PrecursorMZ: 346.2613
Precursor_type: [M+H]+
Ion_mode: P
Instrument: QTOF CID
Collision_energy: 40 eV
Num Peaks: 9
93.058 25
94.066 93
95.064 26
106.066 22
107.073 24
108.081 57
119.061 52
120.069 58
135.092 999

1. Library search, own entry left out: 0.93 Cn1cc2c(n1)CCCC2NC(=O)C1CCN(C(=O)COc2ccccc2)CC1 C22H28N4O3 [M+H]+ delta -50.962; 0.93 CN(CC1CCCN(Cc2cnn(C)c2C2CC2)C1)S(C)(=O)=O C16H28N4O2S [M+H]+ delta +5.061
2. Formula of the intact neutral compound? C19H31N5O
3. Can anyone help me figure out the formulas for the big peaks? 135.092 C8H11N2+; 120.069 C7H8N2+; 94.066 C6H8N+
4. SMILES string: Cn1ncc(CN2CCN(C(=O)NC3CCCCC3)CC2)c1C1CC1
